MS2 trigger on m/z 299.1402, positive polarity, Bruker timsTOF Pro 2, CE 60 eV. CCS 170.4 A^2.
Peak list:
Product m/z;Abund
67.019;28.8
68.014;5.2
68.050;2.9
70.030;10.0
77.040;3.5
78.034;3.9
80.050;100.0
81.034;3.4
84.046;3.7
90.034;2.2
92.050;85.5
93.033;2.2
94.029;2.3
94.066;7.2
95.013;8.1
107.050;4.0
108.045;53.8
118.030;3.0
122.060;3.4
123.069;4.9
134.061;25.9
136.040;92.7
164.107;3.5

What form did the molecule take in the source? [M+H-H2O]+. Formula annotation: C17H20N2O4. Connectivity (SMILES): CC(C)Oc1cncc(C(=O)N2CCOC(c3ccco3)C2)c1.
